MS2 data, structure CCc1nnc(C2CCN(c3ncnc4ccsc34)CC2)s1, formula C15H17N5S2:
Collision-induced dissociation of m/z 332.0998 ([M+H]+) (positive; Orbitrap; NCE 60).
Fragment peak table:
155.064 12 C7H11N2S+
164.028 100 C7H6N3S+
181.079 36 C9H13N2S+
216.059 5 C11H10N3S+
218.075 33 C11H12N3S+
245.086 40
289.058 4 C13H13N4S2+
332.100 19 C15H18N5S2+
